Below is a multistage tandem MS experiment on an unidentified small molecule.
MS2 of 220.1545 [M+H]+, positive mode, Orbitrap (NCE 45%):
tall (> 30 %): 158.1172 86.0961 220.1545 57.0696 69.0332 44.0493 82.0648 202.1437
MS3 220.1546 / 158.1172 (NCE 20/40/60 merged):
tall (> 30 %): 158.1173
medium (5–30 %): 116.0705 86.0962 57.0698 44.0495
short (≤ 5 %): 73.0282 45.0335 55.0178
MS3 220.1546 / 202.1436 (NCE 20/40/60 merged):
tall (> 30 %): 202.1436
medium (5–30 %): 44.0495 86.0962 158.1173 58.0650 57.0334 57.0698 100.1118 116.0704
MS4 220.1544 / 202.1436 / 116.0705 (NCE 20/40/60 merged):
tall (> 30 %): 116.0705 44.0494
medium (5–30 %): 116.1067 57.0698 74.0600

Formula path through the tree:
C10H22NO4+, minus C2H6O2 gives C8H16NO2+
C10H22NO4+, minus H2O gives C10H20NO3+, minus C5H10O gives C5H10NO2+
1. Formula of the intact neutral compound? C10H21NO4
2. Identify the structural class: Organoheterocyclic compounds > Piperidines
3. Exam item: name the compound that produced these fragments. Miglustat
4. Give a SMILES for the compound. C(C)CCN1CC(O)C(O)C(O)C1CO
